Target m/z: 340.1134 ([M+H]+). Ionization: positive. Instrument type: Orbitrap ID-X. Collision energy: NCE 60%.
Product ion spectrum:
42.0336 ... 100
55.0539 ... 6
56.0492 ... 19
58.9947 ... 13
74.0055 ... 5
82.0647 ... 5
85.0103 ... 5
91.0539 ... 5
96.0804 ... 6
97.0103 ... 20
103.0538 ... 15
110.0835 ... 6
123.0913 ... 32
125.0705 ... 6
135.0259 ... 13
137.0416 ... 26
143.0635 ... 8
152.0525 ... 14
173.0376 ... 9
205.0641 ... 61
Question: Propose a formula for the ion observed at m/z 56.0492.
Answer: C3H6N+
Question: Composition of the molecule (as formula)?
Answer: C15H21N3O2S2
Question: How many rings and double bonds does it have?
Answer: 7
Question: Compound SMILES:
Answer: CC(C)c1nc(S(=O)(=O)N2CCC(c3ccsc3)C2)cn1C
